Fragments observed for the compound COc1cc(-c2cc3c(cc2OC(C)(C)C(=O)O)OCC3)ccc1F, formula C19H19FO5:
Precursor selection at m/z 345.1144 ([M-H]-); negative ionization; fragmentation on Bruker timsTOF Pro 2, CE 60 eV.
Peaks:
167.0504 3 C12H7O-
168.0579 2 C12H8O-
187.0564 4 C12H8FO-
195.0451 7 C13H7O2-
196.0529 10 C13H8O2-
199.0568 4 C13H8FO-
201.0348 3 C15H5O-
215.0518 21 C13H8FO2-
216.0594 25 C13H9FO2-
223.0402 3 C14H7O3-
242.0380 4 C14H7FO3-
243.0468 100 C14H8FO3-
